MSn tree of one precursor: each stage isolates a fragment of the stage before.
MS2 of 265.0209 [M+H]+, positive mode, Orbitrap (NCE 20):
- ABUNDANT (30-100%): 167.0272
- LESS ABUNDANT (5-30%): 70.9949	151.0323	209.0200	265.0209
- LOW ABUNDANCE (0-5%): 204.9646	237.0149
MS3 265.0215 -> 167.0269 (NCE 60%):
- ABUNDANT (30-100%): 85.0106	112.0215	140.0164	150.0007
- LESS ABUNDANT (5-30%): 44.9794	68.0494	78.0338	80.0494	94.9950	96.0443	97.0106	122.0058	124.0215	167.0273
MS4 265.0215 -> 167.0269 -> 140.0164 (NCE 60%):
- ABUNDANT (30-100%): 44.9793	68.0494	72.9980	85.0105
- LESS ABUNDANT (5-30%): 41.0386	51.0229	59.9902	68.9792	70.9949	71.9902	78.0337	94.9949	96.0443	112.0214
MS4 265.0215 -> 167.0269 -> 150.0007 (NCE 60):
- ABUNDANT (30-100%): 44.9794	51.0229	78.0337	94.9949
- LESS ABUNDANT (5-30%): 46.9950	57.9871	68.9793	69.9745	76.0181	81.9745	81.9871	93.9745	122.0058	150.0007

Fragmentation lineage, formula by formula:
C10H9N4OS2+ -(C3H2N2S)-> C7H7N2OS+ -(CHN)-> C6H6NOS+
C10H9N4OS2+ -(C3H2N2S)-> C7H7N2OS+ -(H3N)-> C7H4NOS+
Which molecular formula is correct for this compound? C10H8N4OS2. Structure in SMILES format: Cc1csc2c(=O)n(Cc3csnn3)cnc12.
